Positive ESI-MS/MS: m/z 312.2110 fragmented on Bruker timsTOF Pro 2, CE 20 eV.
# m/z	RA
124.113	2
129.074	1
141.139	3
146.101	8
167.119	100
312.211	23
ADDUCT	[M+H]+
NEUTRAL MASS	311.2031
FRAGMENTS	167.119 C9H15N2O+; 146.101 C7H16NS+
FORMULA	C16H29N3OS
SMILES	C1(NC(=O)NC2CCN(CC=C)CC2)CCCCC1SC
